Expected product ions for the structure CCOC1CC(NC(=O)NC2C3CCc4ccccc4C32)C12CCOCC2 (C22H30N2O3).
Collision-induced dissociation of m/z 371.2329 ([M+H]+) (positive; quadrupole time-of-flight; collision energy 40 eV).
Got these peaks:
- MAJOR (30-100%): 143.0861 [C11H11+]
- MODERATE (5-30%): 160.1126 [C11H14N+]; 140.1070 [C8H14NO+]; 128.0624 [C10H8+]; 123.0808 [C8H11O+]; 122.0966 [C8H12N+]; 105.0700 [C8H9+]; 95.0861 [C7H11+]; 93.0702 [C7H9+]; 79.0544 [C6H7+]
- MINOR (0-5%): 186.1497 [C10H20NO2+]; 148.0767 [C9H10NO+]; 127.0545 [C10H7+]; 115.0546 [C9H7+]; 97.0652 [C6H9O+]; 96.0809 [C6H10N+]; 91.0548 [C7H7+]; 81.0703 [C6H9+]; 77.0388 [C6H5+]
